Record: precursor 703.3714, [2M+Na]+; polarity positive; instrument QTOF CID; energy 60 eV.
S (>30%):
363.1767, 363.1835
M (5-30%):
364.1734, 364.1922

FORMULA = C19H24N4O2
